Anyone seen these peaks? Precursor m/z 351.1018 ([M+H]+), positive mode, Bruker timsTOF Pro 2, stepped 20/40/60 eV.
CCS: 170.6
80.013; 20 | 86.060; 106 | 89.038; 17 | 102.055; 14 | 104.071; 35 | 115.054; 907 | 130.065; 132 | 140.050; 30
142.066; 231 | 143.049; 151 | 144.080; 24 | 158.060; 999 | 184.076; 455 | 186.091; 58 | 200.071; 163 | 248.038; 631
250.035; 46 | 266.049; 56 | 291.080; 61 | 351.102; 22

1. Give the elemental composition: C16H18N2O5S
2. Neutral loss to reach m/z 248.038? C4H9NO2
3. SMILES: CC(=O)Nc1ccc(S(=O)(=O)N(C)CCC(=O)O)c2ccccc12
